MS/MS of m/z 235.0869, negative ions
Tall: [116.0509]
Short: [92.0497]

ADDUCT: [M-H]-
NEUTRAL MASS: 236.0950
FORMULA: C15H12N2O
PRECURSOR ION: C15H11N2O-
SMILES: O=C(Nc1ccccc1)c1cc2ccccc2[nH]1
NAME: N-Phenyl-1H-indole-2-carboxamide
INSTRUMENT: Bruker timsTOF Pro 2
COLLISION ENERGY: 60 eV
CCS: 154.1
